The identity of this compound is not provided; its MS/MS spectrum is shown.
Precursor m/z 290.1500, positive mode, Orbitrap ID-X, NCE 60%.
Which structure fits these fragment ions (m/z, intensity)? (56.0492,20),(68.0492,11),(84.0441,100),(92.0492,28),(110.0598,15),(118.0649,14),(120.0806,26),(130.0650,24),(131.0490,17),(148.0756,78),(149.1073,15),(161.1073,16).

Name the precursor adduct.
[M+H]+
What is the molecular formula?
C15H19N3O3
Identify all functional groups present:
amide, lactam, pyridine
Tentative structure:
CN(C(=O)C1CCC(=O)N1)C1CCOC1c1cccnc1
